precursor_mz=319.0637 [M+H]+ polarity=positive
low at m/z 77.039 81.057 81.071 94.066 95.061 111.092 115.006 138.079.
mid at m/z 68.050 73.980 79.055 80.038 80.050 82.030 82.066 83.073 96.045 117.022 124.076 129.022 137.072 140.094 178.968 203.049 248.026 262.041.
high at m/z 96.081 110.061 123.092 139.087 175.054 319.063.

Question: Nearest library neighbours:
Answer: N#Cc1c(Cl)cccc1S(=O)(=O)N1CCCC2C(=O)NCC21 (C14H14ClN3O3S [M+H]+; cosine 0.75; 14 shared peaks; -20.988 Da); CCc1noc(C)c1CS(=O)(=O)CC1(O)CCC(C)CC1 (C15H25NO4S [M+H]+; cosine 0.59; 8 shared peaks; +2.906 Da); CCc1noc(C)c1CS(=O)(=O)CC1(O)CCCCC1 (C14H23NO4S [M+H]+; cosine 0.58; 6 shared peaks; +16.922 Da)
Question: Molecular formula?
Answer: C11H15ClN4O3S
Question: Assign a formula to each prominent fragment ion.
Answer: 175.054 C6H11N2O2S+; 139.087 C7H11N2O+; 124.076 C7H10NO+; 123.092 C7H11N2+; 117.022 C4H6ClN2+; 110.061 C6H8NO+; 96.081 C6H10N+; 82.066 C5H8N+
Question: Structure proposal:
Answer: Cn1ncc(Cl)c1S(=O)(=O)N1CCCC2C(=O)NCC21
Question: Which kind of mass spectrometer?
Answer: Bruker timsTOF Pro 2
Question: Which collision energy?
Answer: 20/40/60 eV combined
Question: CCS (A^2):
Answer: 169.2
